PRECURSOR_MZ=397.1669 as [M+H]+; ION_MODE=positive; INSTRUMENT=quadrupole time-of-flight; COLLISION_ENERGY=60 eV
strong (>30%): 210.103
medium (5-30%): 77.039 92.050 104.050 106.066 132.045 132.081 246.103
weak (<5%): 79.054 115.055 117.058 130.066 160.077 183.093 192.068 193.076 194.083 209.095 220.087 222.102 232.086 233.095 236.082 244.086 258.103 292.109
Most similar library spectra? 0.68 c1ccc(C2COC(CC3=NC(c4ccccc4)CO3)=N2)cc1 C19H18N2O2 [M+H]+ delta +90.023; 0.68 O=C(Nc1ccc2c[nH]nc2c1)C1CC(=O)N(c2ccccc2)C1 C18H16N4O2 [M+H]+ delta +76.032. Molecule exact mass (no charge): 396.1586. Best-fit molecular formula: C24H20N4O2. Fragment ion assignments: 246.103 C16H12N3+; 210.103 C13H12N3+; 106.066 C7H8N+; 104.050 C7H6N+; 92.050 C6H6N+. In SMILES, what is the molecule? O=C(Nc1ccccc1-c1nc2ccccc2[nH]1)C1CC(=O)N(c2ccccc2)C1. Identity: N-[2-(1H-1,3-benzodiazol-2-yl)phenyl]-5-oxo-1-phenylpyrrolidine-3-carboxamide.
